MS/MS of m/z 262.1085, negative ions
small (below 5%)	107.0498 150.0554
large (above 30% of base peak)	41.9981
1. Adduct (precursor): [M-H]-
2. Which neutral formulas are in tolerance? C14H17NO4 (+0.1 ppm), C12H19F2NOS (+0.9 ppm), C9H18ClN5O2 (+3.3 ppm), C8H18N5O3P (+4.0 ppm), C11H18FNO5 (-4.3 ppm); 7 CHNOPSFCl formulas within 5 ppm
3. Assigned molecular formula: C14H17NO4
4. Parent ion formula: C14H16NO4-
5. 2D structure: O=C(NCC1(C(=O)O)CCC1)c1ccc(CO)cc1
6. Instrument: Orbitrap ID-X
7. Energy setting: NCE 60%
